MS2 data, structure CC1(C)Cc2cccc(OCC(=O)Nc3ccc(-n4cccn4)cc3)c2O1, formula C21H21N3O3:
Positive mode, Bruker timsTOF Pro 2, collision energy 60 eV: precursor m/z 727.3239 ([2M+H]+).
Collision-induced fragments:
m/z 135.0444 : 21 C8H7O2+; 147.0811 : 3 C10H11O+; 149.0606 : 3 C9H9O2+; 157.0775 : 3; 160.0874 : 68 C9H10N3+; 163.0762 : 3 C10H11O2+; 164.0831 : 6; 172.0877 : 26 C10H10N3+; 177.0915 : 50 C11H13O2+; 200.0820 : 33 C11H10N3O+; 201.0903 : 15; 336.1717 : 3 C20H22N3O2+; 346.1570 : 4 C21H20N3O2+; 364.1659 : 100 C21H22N3O3+
Ion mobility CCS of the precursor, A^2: 265.9
